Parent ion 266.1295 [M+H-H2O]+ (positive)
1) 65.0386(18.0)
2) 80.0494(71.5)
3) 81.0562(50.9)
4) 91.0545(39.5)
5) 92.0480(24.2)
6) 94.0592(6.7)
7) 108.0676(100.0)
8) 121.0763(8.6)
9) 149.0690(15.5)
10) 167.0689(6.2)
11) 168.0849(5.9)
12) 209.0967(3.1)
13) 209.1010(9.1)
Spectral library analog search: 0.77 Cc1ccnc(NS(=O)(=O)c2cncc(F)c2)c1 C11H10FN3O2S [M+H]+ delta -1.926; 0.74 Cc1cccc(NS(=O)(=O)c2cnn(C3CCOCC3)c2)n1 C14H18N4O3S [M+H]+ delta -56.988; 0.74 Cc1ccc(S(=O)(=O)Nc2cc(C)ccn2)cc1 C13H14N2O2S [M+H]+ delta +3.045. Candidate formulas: C11H20F3N3S (-0.8 ppm), C16H17N3O2 (+2.5 ppm), C9H14FN9O (+8.0 ppm), C12H23ClFNO3 (-8.0 ppm); 20 CHNOPSFCl formulas within 10 ppm. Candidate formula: C16H17N3O2. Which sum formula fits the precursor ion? C16H16N3O+. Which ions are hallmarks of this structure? 91.0545 = benzyl/tropylium. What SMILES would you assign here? Cc1ccnc(NC(=O)CNC(=O)Cc2ccccc2)c1. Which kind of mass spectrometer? Bruker timsTOF Pro 2. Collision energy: 60 eV. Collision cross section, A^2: 163.2.
